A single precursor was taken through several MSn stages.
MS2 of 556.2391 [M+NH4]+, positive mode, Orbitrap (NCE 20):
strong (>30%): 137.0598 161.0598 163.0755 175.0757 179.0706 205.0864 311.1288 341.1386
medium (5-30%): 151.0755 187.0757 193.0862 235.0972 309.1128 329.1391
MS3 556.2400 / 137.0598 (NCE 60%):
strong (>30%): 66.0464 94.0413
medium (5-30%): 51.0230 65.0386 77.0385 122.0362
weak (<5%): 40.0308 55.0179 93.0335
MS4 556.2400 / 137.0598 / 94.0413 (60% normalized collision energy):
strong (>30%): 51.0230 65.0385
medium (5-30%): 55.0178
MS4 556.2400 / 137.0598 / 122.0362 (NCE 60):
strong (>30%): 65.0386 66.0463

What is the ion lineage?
C26H38NO12+, minus C18H29NO10 gives C8H9O2+, minus C2H3O gives C6H6O+
C26H38NO12+, minus C18H29NO10 gives C8H9O2+, minus CH3 gives C7H6O2+
formula: C26H34O12
class: Carbohydrates and carbohydrate conjugates
smiles: COc1ccc(C(OC2OC(CO)C(O)C(O)C2O)C(CO)Oc2ccc(C=CCO)cc2OC)cc1O
